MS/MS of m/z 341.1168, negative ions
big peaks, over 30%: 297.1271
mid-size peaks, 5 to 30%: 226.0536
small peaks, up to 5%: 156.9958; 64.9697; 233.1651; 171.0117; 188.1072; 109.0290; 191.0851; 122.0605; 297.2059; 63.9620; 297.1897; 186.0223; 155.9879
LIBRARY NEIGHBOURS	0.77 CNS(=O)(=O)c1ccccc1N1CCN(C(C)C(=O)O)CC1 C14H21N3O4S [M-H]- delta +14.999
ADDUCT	[M-H]-
FORMULA	C15H22N2O5S
FRAGMENTS	297.1271 C14H21N2O3S-, 226.0536 C10H12NO3S-, 156.9958 C6H5O3S-, 64.9697 HO2S-
GROUPS	carboxylic acid; methoxy; tertiary amine; sulfonamide; benzene ring
SMILES	COc1ccc(C(=O)O)c(S(=O)(=O)NCC2CC(N(C)C)C2)c1
INSTRUMENT	Orbitrap ID-X
COLLISION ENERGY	NCE 30%
